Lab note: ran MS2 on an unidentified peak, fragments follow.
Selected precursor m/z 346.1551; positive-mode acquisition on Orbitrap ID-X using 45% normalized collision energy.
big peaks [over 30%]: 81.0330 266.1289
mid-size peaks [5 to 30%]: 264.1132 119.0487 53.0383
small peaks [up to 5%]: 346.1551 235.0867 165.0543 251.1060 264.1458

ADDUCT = [M+H]+
FORMULA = C21H19N3O2
GROUPS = methoxy, benzene ring, furan, pyrimidine
NAME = N-[(FURAN-2-YL)METHYL]-2-(4-METHOXYPHENYL)-N-METHYLQUINAZOLIN-4-AMINE
SMILES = COc1ccc(-c2nc(N(C)Cc3ccco3)c3ccccc3n2)cc1
